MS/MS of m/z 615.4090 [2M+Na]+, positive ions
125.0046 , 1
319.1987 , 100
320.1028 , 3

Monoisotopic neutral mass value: 296.2100
Which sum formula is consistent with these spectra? C16H28N2O3
PRECURSOR_FORMULA: C32H56N4NaO6+
Fragmentation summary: 319.1987 C16H28N2NaO3+
Functional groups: amide; alcohol; tertiary amine; morpholine
What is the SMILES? CN(CC(=O)N1CCOCC1C1CC1)CC1(O)CCCC1
Instrument: Bruker timsTOF Pro 2
CE: 20 eV
Collision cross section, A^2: 246.6
